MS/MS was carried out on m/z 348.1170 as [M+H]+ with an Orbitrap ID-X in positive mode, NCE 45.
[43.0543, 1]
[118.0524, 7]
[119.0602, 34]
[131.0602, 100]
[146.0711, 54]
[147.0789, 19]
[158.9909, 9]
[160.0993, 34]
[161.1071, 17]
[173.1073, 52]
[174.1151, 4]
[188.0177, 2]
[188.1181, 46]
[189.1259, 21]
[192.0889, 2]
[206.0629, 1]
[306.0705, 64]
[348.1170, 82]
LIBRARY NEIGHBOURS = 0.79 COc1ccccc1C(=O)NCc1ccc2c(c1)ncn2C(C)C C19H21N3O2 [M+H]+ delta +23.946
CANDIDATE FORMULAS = C17H18FN3O2S (-1.9 ppm), C18H22NO2PS (-3.4 ppm), C8H17F3N7O3P (+4.2 ppm); 41 CHNOPSFCl formulas within 5 ppm
FORMULA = C17H18FN3O2S
FRAGMENTS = 306.0705 C14H13FN3O2S+; 189.1259 C11H15N3+; 188.1181 C11H14N3+; 173.1073 C11H13N2+; 160.0993 C10H12N2+; 146.0711 C8H8N3+; 131.0602 C8H7N2+; 119.0602 C7H7N2+
NEUTRAL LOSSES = C3H6 (propene) to 306.0705
SMILES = C(CC)n1cnc2cc(CNS(=O)(=O)c3ccc(F)cc3)ccc21
NAME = 4-FLUORO-N-[(1-PROPYL-1H-1,3-BENZODIAZOL-5-YL)METHYL]BENZENE-1-SULFONAMIDE
